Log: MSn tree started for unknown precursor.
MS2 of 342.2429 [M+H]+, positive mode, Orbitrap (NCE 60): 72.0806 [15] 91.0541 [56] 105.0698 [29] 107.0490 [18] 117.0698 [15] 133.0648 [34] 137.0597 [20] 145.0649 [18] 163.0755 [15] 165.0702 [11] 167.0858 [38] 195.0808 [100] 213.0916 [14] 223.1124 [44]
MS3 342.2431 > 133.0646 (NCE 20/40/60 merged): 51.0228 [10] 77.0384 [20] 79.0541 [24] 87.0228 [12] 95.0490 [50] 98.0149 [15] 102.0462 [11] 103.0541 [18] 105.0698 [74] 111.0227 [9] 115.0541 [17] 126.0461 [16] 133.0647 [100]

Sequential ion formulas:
C22H32NO2+ -(C13H23NO)-> C9H9O+
formula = C22H31NO2
class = Diphenylmethanes
smiles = CC(C)N(CCC(c1ccccc1)c1cc(CO)ccc1O)C(C)C
name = Desfesoterodine
